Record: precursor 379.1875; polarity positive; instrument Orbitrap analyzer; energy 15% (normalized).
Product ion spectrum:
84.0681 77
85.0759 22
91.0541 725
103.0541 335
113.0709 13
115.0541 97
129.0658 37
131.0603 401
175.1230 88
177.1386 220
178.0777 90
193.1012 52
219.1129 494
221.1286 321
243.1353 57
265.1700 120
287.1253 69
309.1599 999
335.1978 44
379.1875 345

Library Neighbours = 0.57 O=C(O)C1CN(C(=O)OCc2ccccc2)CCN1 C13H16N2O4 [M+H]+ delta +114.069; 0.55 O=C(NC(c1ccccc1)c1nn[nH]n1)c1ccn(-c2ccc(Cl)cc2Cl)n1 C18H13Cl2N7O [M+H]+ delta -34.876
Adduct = [M+H]+
Neutral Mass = 378.1804
Formula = C20H22N6O2
Fragments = 309.1599 C19H21N2O2+, 219.1129 C12H15N2O2+, 91.0541 C7H7+
Diagnostic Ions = 91.0541 = benzyl/tropylium
Smiles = O=C(OCc1ccccc1)N1CCN(C(c2ccccc2)c2nn[nH]n2)CC1
